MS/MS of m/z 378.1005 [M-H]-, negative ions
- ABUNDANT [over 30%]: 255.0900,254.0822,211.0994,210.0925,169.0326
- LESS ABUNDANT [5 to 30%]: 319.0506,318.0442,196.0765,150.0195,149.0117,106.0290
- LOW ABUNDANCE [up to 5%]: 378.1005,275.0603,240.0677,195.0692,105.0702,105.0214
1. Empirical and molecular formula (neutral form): C18H21NO6S
2. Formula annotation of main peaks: 319.0506 C15H13NO5S-, 318.0442 C15H12NO5S-, 169.0326 C8H9O2S-, 150.0195 C7H4NO3-, 106.0290 C6H4NO-
3. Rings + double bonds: 9
4. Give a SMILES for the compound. CCc1ccc(S(=O)(=O)Nc2ccc(C(=O)O)cc2OCCCO)cc1
5. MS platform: Bruker timsTOF Pro 2
6. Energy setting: 40 eV
7. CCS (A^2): 200.0
